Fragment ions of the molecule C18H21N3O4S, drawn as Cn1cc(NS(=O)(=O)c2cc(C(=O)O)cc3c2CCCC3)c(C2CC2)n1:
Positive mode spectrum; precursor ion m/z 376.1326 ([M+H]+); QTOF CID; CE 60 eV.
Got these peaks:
{"ions": [[95.061,100],[136.088,94],[119.061,54],[109.076,36],[122.072,35],[121.064,18],[80.050,16],[92.050,13],[120.057,12],[78.034,12],[105.045,11],[107.061,8],[93.045,7],[108.068,6],[82.066,6],[108.056,6],[69.045,5],[81.045,5],[81.058,5],[70.053,4]]}
